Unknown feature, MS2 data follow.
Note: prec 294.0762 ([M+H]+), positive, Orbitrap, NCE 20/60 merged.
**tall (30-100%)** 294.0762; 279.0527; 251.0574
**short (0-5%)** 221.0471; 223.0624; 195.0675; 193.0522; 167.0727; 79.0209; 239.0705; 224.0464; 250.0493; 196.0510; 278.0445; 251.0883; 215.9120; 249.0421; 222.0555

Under [M+H]+, neutral M equals 294.0762 - 1.0073 = 293.0689 Da.
Of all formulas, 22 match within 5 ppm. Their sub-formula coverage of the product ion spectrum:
C8H13FN5O4P 0.0 ppm, 96%
C17H11NO4 +0.4 ppm, 97%
C9H12F5NO4 +0.9 ppm, 94%
C9H15N3O6S +2.6 ppm, 96%
Candidate C17H11NO4 preferred (+0.4 ppm, RDBE 13); candidates such as C9H15N3O6S achieve the same coverage only with more heteroatom kinds.
Peak-by-peak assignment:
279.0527 C16H9NO4+, loss of a methyl radical (CH3)
251.0574 C15H9NO3+, loss of C2H3O
Pieces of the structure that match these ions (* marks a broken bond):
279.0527 *Oc1cccc2c1cc1c3c(cc4c(c32)OCO4)C(=O)N1
So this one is Aristololactam, C17H11NO4, with SMILES COc1cccc2c1cc1c3c(cc4c(c32)OCO4)C(=O)N1.
Predicted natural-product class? Alkaloids; Tyrosine alkaloids
The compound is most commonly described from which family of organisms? Aristolochiaceae
